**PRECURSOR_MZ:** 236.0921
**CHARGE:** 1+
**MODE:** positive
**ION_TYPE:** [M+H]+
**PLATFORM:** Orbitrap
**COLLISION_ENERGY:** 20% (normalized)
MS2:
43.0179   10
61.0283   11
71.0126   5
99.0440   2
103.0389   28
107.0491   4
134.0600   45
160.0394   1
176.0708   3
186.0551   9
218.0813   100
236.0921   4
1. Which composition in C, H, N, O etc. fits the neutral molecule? C12H13NO4
2. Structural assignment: COC(=O)CC1CC(c2ccc(O)cc2)=NO1
3. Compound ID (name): 3-(4-HYDROXYPHENYL)-4,5-DIHYDRO-5-ISOXAZOLE-ACETIC ACID METHYL ESTER
